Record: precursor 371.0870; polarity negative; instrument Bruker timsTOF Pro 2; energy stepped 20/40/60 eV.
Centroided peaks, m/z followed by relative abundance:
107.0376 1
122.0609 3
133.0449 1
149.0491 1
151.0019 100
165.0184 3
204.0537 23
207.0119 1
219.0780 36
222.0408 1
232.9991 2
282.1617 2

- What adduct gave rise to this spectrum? [M-H]-
- Formula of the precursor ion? C19H16FN2O3S-
- Which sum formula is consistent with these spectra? C19H17FN2O3S
- Structure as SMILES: COc1cccc(NC(=O)CN(C)C(=O)c2cc3c(F)cccc3s2)c1
